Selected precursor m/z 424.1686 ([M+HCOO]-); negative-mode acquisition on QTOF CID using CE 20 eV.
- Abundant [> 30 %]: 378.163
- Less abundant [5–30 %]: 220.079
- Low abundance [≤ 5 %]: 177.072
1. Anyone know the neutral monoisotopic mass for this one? 379.1696
2. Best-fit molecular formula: C22H22FN3O2
3. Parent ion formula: C23H23FN3O4-
4. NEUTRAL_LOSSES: CH2O2 (formic acid from the adduct) to 378.163
5. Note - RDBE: 13
6. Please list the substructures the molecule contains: amide; benzene ring; imidazole; aryl fluoride
7. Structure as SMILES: Cn1c(CCNC(=O)C2CC23CCOc2ccc(F)cc23)nc2ccccc21
